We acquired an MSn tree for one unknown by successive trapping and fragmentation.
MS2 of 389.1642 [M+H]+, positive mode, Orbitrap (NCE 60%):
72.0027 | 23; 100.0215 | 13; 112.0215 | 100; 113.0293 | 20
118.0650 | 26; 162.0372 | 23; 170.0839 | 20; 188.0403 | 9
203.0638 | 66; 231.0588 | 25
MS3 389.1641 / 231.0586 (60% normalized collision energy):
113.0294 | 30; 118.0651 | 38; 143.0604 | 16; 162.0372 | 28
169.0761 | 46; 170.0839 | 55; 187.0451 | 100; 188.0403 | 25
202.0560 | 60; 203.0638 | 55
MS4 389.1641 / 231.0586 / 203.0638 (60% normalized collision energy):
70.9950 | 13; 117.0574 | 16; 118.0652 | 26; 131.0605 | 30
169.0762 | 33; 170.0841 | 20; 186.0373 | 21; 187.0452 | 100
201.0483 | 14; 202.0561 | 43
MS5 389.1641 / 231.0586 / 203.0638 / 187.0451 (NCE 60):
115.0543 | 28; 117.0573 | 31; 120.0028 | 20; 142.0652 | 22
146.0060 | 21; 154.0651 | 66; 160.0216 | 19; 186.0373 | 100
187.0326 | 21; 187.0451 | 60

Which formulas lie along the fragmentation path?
C19H25N4O3S+, minus C7H14N2O2 gives C12H11N2OS+, minus CO gives C11H11N2S+, minus H2N gives C11H9NS+
Candidate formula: C19H24N4O3S. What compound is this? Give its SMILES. COCC(=O)N1CCN(C(=O)c2cccc(NCc3nc(C)cs3)c2)CC1.
